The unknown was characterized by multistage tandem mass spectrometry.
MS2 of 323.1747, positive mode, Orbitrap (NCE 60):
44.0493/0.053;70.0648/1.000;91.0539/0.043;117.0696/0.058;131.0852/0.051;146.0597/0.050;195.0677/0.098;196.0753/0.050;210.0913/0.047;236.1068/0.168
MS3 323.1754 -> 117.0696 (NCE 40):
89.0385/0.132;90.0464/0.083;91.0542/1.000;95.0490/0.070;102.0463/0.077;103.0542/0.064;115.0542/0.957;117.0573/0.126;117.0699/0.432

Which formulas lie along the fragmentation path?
C20H23N2O2+ -(C11H14N2O2)-> C9H9+
What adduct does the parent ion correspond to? [M+H]+
So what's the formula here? C20H22N2O2
What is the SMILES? C=CC12CN(C)C3C4COC(CC41)C1(C(=O)Nc4ccccc41)C32
What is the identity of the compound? Gelsemine
